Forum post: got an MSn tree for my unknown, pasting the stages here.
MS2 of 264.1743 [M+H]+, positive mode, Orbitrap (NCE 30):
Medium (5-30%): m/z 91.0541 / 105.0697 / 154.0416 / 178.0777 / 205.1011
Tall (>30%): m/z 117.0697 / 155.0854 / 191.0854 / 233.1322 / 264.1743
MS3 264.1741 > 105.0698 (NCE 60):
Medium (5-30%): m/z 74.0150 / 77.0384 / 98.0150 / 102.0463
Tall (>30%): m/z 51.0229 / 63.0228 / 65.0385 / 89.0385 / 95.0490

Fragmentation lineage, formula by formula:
C19H22N+ -(C11H13N)-> C8H9+
FORMULA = C19H21N
CLASS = Dibenzocycloheptenes
SMILES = CNCCCC1c2ccccc2C=Cc2ccccc21
NAME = protriptyline
